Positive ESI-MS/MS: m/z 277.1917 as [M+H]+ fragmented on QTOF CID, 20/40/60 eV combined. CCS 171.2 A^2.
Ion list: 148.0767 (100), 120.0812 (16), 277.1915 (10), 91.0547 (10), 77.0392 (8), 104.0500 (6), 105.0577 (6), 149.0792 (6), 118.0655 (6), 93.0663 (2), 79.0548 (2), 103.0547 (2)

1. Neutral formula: C16H24N2O2
2. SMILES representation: CC(C)OC1CC(NC(=O)c2ccccc2N(C)C)C1
